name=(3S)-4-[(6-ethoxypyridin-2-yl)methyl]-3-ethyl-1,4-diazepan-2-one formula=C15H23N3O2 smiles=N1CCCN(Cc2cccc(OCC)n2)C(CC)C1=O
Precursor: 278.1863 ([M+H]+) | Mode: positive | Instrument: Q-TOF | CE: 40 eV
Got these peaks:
m/z:136.0768 rel:100 label:C8H10NO+ / m/z:108.0452 rel:71 label:C6H6NO+ / m/z:137.0734 rel:52 label:C7H9N2O+ / m/z:151.0875 rel:45 label:C8H11N2O+ / m/z:179.1188 rel:39 label:C10H15N2O+ / m/z:80.0502 rel:36 label:C5H6N+ / m/z:165.1033 rel:30 label:C9H13N2O+ / m/z:98.0972 rel:14 label:C6H12N+ / m/z:207.1505 rel:11 label:C12H19N2O+ / m/z:81.0340 rel:8 label:C5H5O+ / m/z:93.0703 rel:7 label:C7H9+ / m/z:134.0609 rel:6 label:C8H8NO+ / m/z:193.1343 rel:6 label:C11H17N2O+ / m/z:148.0763 rel:5 label:C9H10NO+ / m/z:91.0547 rel:4 / m/z:72.0812 rel:3 label:C4H10N+
CCS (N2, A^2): 163.7
